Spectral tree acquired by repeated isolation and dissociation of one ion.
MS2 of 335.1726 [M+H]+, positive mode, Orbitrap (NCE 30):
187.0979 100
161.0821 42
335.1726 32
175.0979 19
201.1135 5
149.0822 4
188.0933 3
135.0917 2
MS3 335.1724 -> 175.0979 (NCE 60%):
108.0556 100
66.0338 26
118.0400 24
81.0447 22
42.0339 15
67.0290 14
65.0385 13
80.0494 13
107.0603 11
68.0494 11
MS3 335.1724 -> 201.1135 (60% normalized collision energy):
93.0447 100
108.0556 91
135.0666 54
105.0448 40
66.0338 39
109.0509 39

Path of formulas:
C17H19N8+ -(C8H8N4)-> C9H11N4+
C17H19N8+ -(C6H6N4)-> C11H13N4+
What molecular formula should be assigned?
C17H18N8
In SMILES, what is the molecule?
Cc1cc(N2CCN(c3ncnc4cc[nH]c34)CC2)n2nccc2n1
